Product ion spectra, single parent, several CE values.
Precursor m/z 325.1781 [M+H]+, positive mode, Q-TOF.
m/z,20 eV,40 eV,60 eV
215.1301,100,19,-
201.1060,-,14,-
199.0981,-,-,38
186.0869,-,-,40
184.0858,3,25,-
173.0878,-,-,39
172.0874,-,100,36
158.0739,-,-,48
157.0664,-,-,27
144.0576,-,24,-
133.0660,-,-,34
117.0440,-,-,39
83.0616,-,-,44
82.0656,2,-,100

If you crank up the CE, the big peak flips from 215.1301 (C12H15N4+) to 82.0656 (C5H8N+).
1. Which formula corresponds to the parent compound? C17H20N6O
2. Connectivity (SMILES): Cc1ccc(C#N)c(N2CCN(C)C(c3nc(C4CC4)no3)C2)n1
